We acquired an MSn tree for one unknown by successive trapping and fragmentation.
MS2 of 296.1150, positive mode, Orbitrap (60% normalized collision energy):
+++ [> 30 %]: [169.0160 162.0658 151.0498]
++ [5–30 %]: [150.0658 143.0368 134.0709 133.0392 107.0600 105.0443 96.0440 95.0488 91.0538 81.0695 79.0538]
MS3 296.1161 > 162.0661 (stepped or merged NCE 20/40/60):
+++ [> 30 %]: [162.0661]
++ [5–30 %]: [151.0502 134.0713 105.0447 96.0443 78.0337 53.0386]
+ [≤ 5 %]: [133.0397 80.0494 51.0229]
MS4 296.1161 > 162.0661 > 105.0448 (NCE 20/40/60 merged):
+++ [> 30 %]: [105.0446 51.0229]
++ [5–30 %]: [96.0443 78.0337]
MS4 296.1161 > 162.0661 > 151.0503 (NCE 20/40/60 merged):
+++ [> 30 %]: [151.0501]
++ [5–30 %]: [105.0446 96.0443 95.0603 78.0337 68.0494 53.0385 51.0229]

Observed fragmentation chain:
C14H19ClN3O2+ -(C6H11ClO)-> C8H8N3O+ -(C2H3NO)-> C6H5N2+
Which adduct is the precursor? [M+H]+
Best-fit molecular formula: C14H18ClN3O2
Tentative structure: C1COCCC12CCN2C(=O)Nc1cncc(Cl)c1C
